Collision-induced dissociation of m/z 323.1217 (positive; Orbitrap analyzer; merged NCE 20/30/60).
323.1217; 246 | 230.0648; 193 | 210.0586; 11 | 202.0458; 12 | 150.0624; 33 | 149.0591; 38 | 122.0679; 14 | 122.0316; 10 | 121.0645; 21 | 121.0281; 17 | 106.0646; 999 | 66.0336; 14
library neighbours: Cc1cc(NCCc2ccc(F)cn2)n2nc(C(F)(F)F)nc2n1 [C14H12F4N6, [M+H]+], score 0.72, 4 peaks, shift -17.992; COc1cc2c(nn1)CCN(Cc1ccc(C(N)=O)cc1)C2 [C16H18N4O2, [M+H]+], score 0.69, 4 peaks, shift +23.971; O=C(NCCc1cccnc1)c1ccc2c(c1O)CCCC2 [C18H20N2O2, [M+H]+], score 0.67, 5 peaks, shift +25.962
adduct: [M+H]+
neutral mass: 322.1154
candidate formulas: C13H23ClF4S (-0.3 ppm), C16H19FN2O2S (-2.2 ppm), C10H18F4N2O5 (-2.4 ppm), C14H13F3N6 (-3.0 ppm), C9H19FN8S2 (-4.3 ppm); 31 CHNOPSFCl formulas within 5 ppm
formula: C14H13F3N6
fragments: 230.0648 C8H7F3N5+, 106.0646 C7H8N+
rdbe: 10
groups: pyridine, trifluoromethyl
smiles: CN(CCc1ccncc1)c1ccc2nnc(C(F)(F)F)n2n1
